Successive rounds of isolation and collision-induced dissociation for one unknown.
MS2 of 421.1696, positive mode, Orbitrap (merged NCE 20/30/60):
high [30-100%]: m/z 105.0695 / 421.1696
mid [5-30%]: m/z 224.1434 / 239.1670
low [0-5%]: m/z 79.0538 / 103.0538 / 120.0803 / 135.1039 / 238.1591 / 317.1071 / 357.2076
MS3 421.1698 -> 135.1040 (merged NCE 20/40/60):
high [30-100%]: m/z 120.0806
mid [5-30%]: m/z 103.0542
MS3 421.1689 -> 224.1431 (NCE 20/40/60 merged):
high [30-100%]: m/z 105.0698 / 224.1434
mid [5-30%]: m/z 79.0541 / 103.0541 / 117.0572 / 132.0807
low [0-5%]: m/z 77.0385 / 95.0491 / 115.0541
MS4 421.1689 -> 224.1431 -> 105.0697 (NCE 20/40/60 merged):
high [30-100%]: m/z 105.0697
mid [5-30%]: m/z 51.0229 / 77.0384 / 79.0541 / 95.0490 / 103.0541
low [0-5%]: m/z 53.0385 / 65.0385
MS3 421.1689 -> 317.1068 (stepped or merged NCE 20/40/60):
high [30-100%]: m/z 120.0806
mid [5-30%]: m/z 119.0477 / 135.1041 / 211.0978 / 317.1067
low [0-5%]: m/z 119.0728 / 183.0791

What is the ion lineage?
C23H25N4O2S+ -(C14H12N3O2S)-> C9H13N+
C23H25N4O2S+ -(C7H7N3O2S)-> C16H18N+ -(C8H9N)-> C8H9+
C23H25N4O2S+ -(C8H8)-> C15H17N4O2S+
1. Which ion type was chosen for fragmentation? [M+H]+
2. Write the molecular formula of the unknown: C23H24N4O2S
3. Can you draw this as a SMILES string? CC(C)c1ccc(N(Cc2ccccc2C)S(=O)(=O)c2cccn3cnnc23)cc1
